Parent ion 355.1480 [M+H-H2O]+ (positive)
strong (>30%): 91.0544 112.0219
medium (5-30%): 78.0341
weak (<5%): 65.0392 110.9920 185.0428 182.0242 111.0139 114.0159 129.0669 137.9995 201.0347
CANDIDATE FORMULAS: C20H24N2O3S (+1.4 ppm), C15H31Cl2N2O2P (+3.4 ppm), C14H24ClF3N4O2 (-7.3 ppm), C17H28N2O3S2 (-7.6 ppm); 95 CHNOPSFCl formulas within 10 ppm
FORMULA: C20H24N2O3S
FRAGMENTS: 112.0219 C5H6NS+; 110.9920 C5H3OS+; 91.0544 C7H7+; 78.0341 C5H4N+; 65.0392 C5H5+
GROUPS: amide; alcohol; benzene ring; thiophene
SMILES: CC(=O)NCc1ccc(C(=O)N(Cc2ccccc2)CC2(CO)CC2)s1
INSTRUMENT: Bruker timsTOF Pro 2
COLLISION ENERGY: 60 eV
CCS: 186.8
